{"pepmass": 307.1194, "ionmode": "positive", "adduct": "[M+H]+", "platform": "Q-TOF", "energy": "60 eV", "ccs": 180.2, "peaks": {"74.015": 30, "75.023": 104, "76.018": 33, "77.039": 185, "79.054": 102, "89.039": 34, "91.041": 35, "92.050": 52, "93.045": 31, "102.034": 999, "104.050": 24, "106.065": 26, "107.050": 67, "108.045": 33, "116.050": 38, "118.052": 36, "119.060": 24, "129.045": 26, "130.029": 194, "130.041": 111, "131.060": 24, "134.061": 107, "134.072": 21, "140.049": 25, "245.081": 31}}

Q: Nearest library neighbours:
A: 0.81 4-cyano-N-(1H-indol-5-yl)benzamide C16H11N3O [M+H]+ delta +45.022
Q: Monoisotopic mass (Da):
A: 306.1117
Q: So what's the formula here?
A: C17H14N4O2
Q: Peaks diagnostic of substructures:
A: 77.039 = phenyl
Q: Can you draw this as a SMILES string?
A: Cc1ccc(-c2n[nH]c(NC(=O)c3cccc(C#N)c3)c2C)o1
